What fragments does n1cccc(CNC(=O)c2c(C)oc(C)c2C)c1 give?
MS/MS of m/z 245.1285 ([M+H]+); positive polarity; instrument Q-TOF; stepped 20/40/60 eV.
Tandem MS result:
large (>30%): 137.0604 [C8H9O2+], 245.1290 [C14H17N2O2+]
medium (5-30%): 67.0543 [C5H7+], 92.0501 [C6H6N+], 93.0576 [C6H7N+], 95.0496 [C6H7O+], 109.0653 [C7H9O+], 135.0559 [C7H7N2O+], 148.0765 [C9H10NO+]
small (<5%): 80.0496 [C5H6N+], 81.0696 [C6H9+], 111.0811 [C7H11O+]
CCS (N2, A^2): 163.7
